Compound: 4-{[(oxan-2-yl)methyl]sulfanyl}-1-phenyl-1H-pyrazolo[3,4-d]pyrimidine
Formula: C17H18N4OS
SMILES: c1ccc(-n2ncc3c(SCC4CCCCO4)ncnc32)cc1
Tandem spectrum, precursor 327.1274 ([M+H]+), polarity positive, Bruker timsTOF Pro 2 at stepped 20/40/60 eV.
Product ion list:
77.0390: 4 C6H5+
79.0546: 7 C6H7+
81.0703: 12 C6H9+
99.0811: 5 C6H11O+
116.0505: 3
141.0458: 4
168.0565: 6
185.0177: 5
195.0673: 5 C11H7N4+
202.0436: 3 C10H8N3S+
229.0551: 32 C11H9N4S+
231.0522: 2
267.0705: 2 C14H11N4S+
327.1282: 100 C17H19N4OS+
